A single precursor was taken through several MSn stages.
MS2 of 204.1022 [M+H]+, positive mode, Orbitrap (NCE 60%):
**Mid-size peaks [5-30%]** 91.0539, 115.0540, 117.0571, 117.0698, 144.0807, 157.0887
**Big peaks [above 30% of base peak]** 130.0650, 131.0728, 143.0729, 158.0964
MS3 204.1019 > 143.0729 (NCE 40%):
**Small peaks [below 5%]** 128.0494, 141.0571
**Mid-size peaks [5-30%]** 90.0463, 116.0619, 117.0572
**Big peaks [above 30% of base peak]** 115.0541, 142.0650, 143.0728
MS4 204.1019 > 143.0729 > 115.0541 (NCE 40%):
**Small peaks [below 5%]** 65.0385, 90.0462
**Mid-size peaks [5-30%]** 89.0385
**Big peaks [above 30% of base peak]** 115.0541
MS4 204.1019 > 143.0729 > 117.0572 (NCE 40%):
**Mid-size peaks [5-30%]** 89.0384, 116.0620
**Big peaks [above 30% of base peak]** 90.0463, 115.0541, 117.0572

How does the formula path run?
C12H14NO2+ -(C2H5O2)-> C10H9N+ -(CH2N)-> C9H7+
C12H14NO2+ -(C2H5O2)-> C10H9N+ -(C2H2)-> C8H7N+
Question: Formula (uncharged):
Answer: C12H13NO2
Question: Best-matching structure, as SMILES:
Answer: c1ccc2c(c1)c(C(C)C(=O)O)cn2C
Question: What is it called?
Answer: 2-(1-methyl-1H-indol-3-yl)propanoic acid
